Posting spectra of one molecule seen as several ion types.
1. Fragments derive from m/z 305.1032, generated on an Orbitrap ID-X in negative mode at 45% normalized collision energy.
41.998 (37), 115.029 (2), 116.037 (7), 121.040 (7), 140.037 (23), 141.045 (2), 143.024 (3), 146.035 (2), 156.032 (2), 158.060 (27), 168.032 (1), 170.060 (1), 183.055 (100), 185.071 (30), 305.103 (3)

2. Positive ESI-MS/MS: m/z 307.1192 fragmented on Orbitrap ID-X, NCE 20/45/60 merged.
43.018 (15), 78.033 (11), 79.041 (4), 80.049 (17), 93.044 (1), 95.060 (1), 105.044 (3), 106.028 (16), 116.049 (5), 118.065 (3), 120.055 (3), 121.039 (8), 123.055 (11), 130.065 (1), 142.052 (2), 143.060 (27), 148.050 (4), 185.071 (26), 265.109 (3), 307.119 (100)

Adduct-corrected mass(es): 306.1105 from 305.1032 as [M-H]-; 306.1119 from 307.1192 as [M+H]+.
Formula: C17H14N4O2
Fragments: from the [M+H]+ precursor, 185.071 C11H9N2O+, 143.060 C9H7N2+, 106.028 C6H4NO+, 80.049 C5H6N+, 43.018 C2H3O+
Smiles: CC(=O)c1ccc2[nH]cc(C=NNC(=O)c3ccncc3)c2c1
